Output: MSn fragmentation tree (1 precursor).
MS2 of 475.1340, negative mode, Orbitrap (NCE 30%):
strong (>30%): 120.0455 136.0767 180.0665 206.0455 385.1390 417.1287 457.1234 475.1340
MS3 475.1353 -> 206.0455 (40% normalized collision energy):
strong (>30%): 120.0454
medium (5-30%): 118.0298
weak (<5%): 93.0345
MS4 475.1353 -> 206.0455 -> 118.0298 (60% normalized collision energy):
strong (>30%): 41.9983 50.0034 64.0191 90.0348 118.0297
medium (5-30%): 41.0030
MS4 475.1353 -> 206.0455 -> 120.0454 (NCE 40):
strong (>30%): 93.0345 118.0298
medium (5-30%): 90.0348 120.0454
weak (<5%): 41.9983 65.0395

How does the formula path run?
C22H23N2O10- -(C12H15NO6)-> C10H8NO4- -(C3H4O3)-> C7H4NO-
C22H23N2O10- -(C12H15NO6)-> C10H8NO4- -(C3H2O3)-> C7H6NO-
1. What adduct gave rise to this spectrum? [M-H]-
2. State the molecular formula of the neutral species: C22H24N2O10
3. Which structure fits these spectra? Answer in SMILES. O=C(O)CN(CC(=O)O)c1ccccc1OCCOc1ccccc1N(CC(=O)O)CC(=O)O
4. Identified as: BAPTA
